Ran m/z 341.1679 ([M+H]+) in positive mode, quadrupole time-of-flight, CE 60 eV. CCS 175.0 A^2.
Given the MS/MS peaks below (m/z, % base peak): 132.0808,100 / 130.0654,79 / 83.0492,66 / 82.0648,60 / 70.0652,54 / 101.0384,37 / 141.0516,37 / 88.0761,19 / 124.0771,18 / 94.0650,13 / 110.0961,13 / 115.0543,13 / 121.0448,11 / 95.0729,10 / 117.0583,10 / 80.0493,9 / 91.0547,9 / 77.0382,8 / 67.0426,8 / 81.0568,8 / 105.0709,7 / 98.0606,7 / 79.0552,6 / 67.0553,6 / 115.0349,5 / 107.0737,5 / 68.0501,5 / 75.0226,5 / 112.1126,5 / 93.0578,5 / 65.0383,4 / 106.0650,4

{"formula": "C17H22F2N2O3", "groups": "urea; benzene ring; morpholine; aryl fluoride", "smiles": "CC1CN(C(=O)NCCc2ccc(F)c(F)c2)CC2(CCOC2)O1", "name": "N-[2-(3,4-difluorophenyl)ethyl]-7-methyl-2,6-dioxa-9-azaspiro[4.5]decane-9-carboxamide"}
